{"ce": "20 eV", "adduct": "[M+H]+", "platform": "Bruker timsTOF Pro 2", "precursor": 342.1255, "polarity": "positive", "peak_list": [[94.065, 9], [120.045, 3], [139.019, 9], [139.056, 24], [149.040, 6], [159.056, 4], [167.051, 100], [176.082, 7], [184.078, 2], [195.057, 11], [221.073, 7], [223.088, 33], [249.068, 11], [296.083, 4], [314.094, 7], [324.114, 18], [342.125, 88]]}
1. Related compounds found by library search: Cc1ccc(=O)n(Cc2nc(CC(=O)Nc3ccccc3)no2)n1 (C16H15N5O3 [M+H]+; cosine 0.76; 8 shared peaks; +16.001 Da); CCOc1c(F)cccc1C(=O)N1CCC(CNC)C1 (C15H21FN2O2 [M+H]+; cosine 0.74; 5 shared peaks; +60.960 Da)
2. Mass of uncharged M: 341.1176
3. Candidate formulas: C18H16FN3O3 (+1.9 ppm), C10H20FN5O5S (+3.8 ppm), C11H21F2N5OS2 (+7.8 ppm), C11H21FN3O6P (+8.9 ppm); 65 CHNOPSFCl formulas within 10 ppm
4. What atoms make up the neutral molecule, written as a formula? C18H16FN3O3
5. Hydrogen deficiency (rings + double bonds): 12
6. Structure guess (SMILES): CCOc1c(F)cccc1-c1nc(CC(=O)Nc2ccccc2)no1
